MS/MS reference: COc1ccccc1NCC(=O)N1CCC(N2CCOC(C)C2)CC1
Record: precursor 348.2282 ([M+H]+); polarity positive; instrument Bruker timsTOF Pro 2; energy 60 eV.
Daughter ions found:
(136.0762 | 34) [C8H10NO+]
(121.0525 | 89) [C7H7NO+]
(120.0448 | 100) [C7H6NO+]
(118.0657 | 2) [C8H8N+]
(108.0810 | 3) [C7H10N+]
(106.0660 | 6) [C7H8N+]
(93.0580 | 8) [C6H7N+]
(93.0344 | 2) [C6H5O+]
(91.0550 | 5) [C7H7+]
(84.0814 | 5) [C5H10N+]
(79.0547 | 3) [C6H7+]
(77.0395 | 7) [C6H5+]
Ion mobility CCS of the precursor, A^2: 176.7
